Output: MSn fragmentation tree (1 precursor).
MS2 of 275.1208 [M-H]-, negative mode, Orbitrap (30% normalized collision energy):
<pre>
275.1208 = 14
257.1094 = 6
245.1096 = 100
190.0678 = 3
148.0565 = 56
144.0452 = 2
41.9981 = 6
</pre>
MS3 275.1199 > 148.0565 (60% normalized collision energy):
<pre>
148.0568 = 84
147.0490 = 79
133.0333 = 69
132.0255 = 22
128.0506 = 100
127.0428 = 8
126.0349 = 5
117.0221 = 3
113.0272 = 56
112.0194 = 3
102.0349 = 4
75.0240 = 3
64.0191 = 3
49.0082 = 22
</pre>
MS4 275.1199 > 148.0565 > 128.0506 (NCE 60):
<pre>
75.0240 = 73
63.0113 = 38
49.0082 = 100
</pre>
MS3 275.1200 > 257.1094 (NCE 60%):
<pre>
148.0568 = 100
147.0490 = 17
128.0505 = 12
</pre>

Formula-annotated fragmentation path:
C15H16FN2O2- -(C6H9NO2)-> C9H7FN- -(FH)-> C9H6N-
C15H16FN2O2- -(H2O)-> C15H14FN2O-
1. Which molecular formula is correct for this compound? C15H17FN2O2
2. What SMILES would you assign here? Cc1cc(F)cc2[nH]c(C(=O)NC3(CCO)CC3)cc12
